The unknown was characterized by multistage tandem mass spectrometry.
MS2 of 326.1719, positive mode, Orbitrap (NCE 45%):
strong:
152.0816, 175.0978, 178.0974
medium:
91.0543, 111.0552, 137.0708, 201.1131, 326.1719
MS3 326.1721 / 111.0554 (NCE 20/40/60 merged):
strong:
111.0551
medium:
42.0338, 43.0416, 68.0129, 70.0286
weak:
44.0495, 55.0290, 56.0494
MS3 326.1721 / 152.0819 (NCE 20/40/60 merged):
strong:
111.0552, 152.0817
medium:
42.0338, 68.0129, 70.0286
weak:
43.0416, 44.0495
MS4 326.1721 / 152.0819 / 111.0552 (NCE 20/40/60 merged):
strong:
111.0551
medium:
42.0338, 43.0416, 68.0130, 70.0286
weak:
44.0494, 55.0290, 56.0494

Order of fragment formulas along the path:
C16H20N7O+, minus C11H13N5 gives C5H7N2O+
C16H20N7O+, minus C9H10N4 gives C7H10N3O+, minus C2H3N gives C5H7N2O+
Adduct	[M+H]+
Formula	C16H19N7O
Smiles	c1(OC)cc(N2CCN(c3ncnc4cc(C)[nH]c34)CC2)ncn1
